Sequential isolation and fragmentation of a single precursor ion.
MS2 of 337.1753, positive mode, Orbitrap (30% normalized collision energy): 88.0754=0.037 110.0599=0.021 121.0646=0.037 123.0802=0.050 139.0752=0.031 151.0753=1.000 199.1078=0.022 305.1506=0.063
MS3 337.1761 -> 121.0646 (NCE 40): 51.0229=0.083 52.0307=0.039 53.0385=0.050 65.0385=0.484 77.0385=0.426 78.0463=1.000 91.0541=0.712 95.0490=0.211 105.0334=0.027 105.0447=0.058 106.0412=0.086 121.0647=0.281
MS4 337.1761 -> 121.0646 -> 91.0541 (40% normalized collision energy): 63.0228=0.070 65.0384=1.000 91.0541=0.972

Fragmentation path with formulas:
C17H25N2O5+ -(C9H16N2O4)-> C8H9O+ -(CH2O)-> C7H7+
Adduct	[M+H]+
Formula	C17H24N2O5
Name	N-(2,5-DIMETHOXYBENZYL)-1-(2-METHOXYETHYL)-5-OXO-3-PYRROLIDINECARBOXAMIDE
Smiles	COCCN1CC(C(=O)NCc2cc(OC)ccc2OC)CC1=O
